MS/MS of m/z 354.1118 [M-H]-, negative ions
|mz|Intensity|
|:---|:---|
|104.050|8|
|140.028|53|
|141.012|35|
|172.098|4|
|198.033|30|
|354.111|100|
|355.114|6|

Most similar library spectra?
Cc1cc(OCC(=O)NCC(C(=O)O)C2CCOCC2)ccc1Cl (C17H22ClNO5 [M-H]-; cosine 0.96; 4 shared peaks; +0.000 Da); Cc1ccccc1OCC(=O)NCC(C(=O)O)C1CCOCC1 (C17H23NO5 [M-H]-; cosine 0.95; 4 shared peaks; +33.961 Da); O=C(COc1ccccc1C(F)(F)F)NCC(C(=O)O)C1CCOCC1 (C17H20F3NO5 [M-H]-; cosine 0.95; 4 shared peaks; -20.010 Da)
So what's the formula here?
C17H22ClNO5
Structural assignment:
Cc1ccc(Cl)c(OCC(=O)NCC(C(=O)O)C2CCOCC2)c1
Which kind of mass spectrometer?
Bruker timsTOF Pro 2
Which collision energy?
20/40/60 eV combined
CCS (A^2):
182.2
